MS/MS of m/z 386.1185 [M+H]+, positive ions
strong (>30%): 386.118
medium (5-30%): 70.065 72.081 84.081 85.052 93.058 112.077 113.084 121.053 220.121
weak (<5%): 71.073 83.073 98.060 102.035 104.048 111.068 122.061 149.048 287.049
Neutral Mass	385.1096
Candidate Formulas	C16H26ClF2NOS2 (0.0 ppm), C19H25ClFNS2 (+2.9 ppm), C19H19N3O4S (+4.1 ppm), C16H21ClFN5OS (-7.0 ppm), C17H19N7S2 (-8.1 ppm); 136 CHNOPSFCl formulas within 10 ppm
Formula	C19H19N3O4S
Diagnostic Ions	70.065 = pyrrolinium (proline/pyrrolidine immonium)
Groups	amide; aniline nitrogen; nitrile; sulfonamide; benzene ring; pyrrolidine
Smiles	N#Cc1cccc(S(=O)(=O)Nc2cccc(OCC(=O)N3CCCC3)c2)c1
Name	3-cyano-N-{3-[2-oxo-2-(pyrrolidin-1-yl)ethoxy]phenyl}benzene-1-sulfonamide
Instrument	Bruker timsTOF Pro 2
Collision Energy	stepped 20/40/60 eV
Ccs	183.6
